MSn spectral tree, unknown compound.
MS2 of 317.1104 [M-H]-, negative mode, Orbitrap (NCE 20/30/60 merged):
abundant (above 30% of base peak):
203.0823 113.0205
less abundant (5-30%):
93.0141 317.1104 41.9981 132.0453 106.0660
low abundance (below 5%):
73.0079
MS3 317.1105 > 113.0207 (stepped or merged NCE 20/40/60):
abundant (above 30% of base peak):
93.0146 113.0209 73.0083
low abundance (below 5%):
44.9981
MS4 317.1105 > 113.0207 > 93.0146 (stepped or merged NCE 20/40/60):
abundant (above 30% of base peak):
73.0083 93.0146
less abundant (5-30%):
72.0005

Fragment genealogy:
C17H15F2N2O2- -(C11H12N2O2)-> C6H3F2- -(FH)-> C6H2F-
Question: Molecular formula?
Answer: C17H16F2N2O2
Question: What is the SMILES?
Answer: CCNC(=O)c1ccc(C)c(NC(=O)c2cccc(F)c2F)c1
